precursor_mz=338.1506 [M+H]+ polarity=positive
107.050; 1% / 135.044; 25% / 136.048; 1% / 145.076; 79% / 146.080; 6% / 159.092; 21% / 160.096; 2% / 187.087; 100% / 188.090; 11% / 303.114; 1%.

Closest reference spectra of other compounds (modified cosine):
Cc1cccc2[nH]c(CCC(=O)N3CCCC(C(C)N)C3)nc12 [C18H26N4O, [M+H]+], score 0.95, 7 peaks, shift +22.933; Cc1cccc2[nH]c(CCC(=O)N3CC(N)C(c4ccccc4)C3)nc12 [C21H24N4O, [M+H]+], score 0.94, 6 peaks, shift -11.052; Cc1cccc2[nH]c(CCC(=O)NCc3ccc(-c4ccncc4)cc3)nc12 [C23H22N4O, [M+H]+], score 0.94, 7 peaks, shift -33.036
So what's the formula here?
C19H19N3O3
Fragment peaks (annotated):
187.087 C11H11N2O+; 159.092 C10H11N2+; 145.076 C9H9N2+; 135.044 C8H7O2+
Unsaturation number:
12
Anyone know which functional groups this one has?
carboxylic acid; amide; benzene ring; imidazole
SMILES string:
Cc1cccc2[nH]c(CCC(=O)NCc3cccc(C(=O)O)c3)nc12
MS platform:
Bruker timsTOF Pro 2
Collision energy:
40 eV
Collision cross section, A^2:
176.9
